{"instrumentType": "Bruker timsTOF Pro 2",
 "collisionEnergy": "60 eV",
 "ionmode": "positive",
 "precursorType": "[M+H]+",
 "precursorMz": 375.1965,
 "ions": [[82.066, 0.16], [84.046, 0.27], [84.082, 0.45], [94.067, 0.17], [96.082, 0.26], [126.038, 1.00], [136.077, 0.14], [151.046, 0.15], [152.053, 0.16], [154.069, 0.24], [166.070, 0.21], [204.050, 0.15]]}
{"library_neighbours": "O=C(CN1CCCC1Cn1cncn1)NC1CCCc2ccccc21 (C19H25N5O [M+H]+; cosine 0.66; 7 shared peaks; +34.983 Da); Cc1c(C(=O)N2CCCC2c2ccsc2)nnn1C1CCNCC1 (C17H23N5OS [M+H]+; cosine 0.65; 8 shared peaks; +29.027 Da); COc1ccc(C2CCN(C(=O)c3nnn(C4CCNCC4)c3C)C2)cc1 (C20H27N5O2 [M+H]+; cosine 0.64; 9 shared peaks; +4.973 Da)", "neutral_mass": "374.1889", "formula": "C18H26N6OS", "smiles": "Cc1csc(C2CCCN(C(=O)c3nnn(C4CCNCC4)c3C)C2)n1"}
